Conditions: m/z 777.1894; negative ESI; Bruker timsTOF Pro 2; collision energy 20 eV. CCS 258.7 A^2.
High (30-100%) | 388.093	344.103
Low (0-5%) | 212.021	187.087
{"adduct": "[2M-H]-", "formula": "C19H14F3N3O3"}
